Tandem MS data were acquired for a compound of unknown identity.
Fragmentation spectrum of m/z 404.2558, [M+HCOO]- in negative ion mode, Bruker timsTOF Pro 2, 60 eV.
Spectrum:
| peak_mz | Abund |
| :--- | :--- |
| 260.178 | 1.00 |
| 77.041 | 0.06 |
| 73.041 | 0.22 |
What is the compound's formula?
C21H33N3O2
Best-matching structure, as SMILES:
CC(NC(=O)CNC(=O)CC(C)(C)C)C1CCN(Cc2ccccc2)C1
